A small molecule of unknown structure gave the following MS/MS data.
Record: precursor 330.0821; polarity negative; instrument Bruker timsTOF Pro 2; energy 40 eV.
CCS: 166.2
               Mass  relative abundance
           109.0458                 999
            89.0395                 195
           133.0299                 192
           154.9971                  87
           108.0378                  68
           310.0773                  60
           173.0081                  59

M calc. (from [M-H]-): 330.0821 + 1.0073 = 331.0894 Da
Of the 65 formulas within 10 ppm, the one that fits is C14H18FNO5S (+1.2 ppm, RDBE 6).
How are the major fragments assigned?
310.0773 C14H16NO5S-, loss of hydrogen fluoride (FH)
154.9971 C7H4FOS-, loss of C7H13NO4
109.0458 C7H6F-, loss of C7H11NO5S
108.0378 C7H5F-, loss of C7H12NO5S
89.0395 C7H5-, loss of C7H12FNO5S
The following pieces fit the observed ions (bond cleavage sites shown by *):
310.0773 *c1c(C)cccc1S(=O)(=O)N1CCCC1(COC)C(=O)O
109.0458 *c1cccc(C)c1F
108.0378 *c1cccc(C)c1F
89.0395 *c1cccc(C)c1*
Confirmed: COCC1(C(=O)O)CCCN1S(=O)(=O)c1cccc(C)c1F (C14H18FNO5S).
